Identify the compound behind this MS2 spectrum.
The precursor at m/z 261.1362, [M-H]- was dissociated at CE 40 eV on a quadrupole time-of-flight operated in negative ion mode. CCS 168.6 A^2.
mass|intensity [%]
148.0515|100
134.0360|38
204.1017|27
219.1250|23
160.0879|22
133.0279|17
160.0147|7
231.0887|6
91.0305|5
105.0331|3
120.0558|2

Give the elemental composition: C13H18N4O2. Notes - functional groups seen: amide; urea; pyridine; pyrrolidine. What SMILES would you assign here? CC(=O)N(C)c1ccc(NC(=O)N2CCCC2)cn1.
